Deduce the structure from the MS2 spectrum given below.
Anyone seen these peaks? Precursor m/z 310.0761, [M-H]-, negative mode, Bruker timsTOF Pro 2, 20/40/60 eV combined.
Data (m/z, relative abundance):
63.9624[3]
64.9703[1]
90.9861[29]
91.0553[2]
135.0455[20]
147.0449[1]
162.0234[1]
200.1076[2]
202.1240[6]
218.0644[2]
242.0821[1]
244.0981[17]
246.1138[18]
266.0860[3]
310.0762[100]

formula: C14H17NO5S
smiles: O=C(O)c1ccc(CCNC(=O)C2CCS(=O)(=O)C2)cc1
